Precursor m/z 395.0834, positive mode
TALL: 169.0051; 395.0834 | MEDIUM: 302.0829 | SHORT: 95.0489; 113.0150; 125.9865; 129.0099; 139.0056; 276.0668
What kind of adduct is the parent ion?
[M+H]+
Candidate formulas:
C17H16F5O3P (+1.0 ppm), C18H19ClN2O4S (+1.8 ppm), C10H14F4N4O8 (+3.4 ppm), C11H21F2N2O7PS (-3.5 ppm); 106 CHNOPSFCl formulas within 5 ppm
Based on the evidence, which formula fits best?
C18H19ClN2O4S
Top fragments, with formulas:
169.0051 C8H6ClO2+; 113.0150 C6H6Cl+
Suggested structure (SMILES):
C1CCS(=O)(=O)N(c2ccc(NC(=O)c3cc(Cl)ccc3OC)cc2)C1
Instrument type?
Orbitrap ID-X
Energy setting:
merged NCE 20/30/60
